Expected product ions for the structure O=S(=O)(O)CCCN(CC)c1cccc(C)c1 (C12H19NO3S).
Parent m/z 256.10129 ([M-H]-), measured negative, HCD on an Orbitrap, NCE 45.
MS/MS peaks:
	mz 79.95688 abund 100 = O3S-
	mz 80.96472 abund 10 = HO3S-
	mz 93.97260 abund 8 = CH2O3S-
	mz 134.09715 abund 4 = C9H12N-
	mz 256.10059 abund 11 = C12H18NO3S-
